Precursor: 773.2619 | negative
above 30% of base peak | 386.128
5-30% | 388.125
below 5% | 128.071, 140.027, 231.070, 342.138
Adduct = [2M-H]-
Neutral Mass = 387.1350
Formula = C20H22ClN3O3
Smiles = Cc1ccc(-n2ncc(C(=O)N3CCC(C(=O)O)CC3)c2C2CC2)cc1Cl
Name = 1-[1-(3-chloro-4-methylphenyl)-5-cyclopropyl-1H-pyrazole-4-carbonyl]piperidine-4-carboxylic acid
Instrument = Bruker timsTOF Pro 2
Collision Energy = stepped 20/40/60 eV
Ccs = 271.5
